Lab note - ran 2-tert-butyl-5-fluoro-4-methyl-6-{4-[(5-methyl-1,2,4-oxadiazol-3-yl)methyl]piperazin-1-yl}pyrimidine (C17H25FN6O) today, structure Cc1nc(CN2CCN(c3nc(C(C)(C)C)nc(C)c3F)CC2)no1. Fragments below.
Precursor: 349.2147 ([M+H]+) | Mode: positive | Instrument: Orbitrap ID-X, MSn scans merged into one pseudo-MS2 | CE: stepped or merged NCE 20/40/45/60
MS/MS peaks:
57.0698/12 100.0430/10 154.0773/22 168.0931/48 169.1009/17 180.0932/19 184.1245/56 189.1260/12 192.0931/12 194.1088/26 195.1165/22 210.1402/100 236.1558/49 245.1761/50 265.1823/50 349.2142/32.
